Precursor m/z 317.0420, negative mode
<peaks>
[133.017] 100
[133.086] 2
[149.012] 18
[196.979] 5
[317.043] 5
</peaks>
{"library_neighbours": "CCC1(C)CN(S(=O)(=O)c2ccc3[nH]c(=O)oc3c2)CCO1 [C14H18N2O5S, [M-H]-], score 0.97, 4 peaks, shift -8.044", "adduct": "[M-H]-", "neutral_mass": "318.0486", "candidate_formulas": "C7H16ClFN6OS2 (-2.1 ppm), C12H12F2N2O4S (+2.2 ppm), C11H17ClF2O4S (-3.6 ppm), C12H7FN6O4 (-6.3 ppm), C8H15ClN2O9 (+8.4 ppm); 88 CHNOPSFCl formulas within 10 ppm", "formula": "C12H12F2N2O4S", "groups": "sulfonamide; benzene ring; pyrrolidine", "smiles": "C(F)(F)C1CCCN1S(=O)(=O)c1ccc2[nH]c(=O)oc2c1", "name": "6-{[(2R)-2-(difluoromethyl)pyrrolidin-1-yl]sulfonyl}-2,3-dihydro-1,3-benzoxazol-2-one", "instrument": "Bruker timsTOF Pro 2", "collision_energy": "40 eV", "ccs": "163.6"}
